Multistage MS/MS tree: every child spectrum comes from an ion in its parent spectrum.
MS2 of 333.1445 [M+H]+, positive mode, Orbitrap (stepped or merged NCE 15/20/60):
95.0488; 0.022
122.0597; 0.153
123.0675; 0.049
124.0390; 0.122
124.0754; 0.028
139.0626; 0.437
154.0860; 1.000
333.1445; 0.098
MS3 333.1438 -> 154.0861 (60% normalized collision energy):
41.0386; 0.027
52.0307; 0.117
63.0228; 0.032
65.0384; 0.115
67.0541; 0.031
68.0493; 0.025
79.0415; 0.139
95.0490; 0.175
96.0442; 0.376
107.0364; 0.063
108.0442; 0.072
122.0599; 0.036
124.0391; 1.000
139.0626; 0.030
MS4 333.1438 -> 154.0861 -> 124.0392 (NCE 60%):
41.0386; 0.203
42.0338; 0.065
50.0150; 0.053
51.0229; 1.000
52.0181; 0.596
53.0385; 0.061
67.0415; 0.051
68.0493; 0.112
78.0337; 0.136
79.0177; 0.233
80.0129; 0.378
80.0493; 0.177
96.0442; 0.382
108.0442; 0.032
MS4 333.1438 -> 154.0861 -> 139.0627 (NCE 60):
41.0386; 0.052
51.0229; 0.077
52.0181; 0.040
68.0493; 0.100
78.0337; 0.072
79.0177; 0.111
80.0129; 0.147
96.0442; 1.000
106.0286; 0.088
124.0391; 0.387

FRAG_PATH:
C17H21N2O5+ -(C9H9NO3)-> C8H12NO2+ -(C2H6)-> C6H6NO2+
C17H21N2O5+ -(C9H9NO3)-> C8H12NO2+ -(CH3)-> C7H9NO2+
1. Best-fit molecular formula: C17H20N2O5
2. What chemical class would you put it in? Benzene and substituted derivatives
3. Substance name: 1,3-bis(2,4-dimethoxyphenyl)urea
4. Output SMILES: c1cc(NC(=O)Nc2ccc(OC)cc2OC)c(OC)cc1OC
